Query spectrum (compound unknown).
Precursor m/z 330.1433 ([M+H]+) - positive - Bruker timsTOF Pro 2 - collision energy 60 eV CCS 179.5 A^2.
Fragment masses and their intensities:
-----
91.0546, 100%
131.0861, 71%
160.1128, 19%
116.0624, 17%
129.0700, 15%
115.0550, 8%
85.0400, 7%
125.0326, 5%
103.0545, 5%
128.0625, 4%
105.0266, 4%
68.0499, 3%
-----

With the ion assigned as [M+H]+, the free molecule has mass 330.1433 - 1.0073 = 329.1360.
Of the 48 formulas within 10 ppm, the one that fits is C15H18F3N3O2 (+2.8 ppm, RDBE 7).
Major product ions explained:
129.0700 C10H9+, loss of C5H10F3N3O2
125.0326 C3H4F3N2+, loss of C12H15NO2
103.0545 C8H7+, loss of C7H12F3N3O2
91.0546 C7H7+, loss of C8H12F3N3O2; benzyl/tropylium
85.0400 C3H5N2O+, loss of C12H14F3NO
Annotation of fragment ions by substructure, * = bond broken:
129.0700 *CCC(C*)c1ccccc1
91.0546 *C(*)c1ccccc1
Taken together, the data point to O=C(CN1CCC(c2ccccc2)C1)NC(=O)NCC(F)(F)F (C15H18F3N3O2).
The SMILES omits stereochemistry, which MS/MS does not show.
